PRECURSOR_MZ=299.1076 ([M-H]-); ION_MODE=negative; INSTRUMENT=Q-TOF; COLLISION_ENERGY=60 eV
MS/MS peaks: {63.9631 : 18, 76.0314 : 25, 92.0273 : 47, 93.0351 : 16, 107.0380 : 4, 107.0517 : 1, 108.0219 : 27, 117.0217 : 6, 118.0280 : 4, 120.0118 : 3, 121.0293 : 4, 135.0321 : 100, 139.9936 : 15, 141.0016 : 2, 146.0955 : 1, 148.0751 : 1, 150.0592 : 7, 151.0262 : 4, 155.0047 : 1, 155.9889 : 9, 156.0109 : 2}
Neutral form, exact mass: 300.1144
Elemental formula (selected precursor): C13H19N2O4S-
Assign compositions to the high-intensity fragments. 135.0321 C7H5NO2-, 76.0314 C6H4-, 63.9631 O2S-
The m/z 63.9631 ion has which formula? O2S-
The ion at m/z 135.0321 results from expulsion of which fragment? C6H14NO2S
Formula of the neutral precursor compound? C13H20N2O4S
DBE: 5
Which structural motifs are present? amide; methoxy; sulfonamide; benzene ring
Write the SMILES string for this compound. CCC(C)(C)NS(=O)(=O)c1ccc(OC)c(C(N)=O)c1
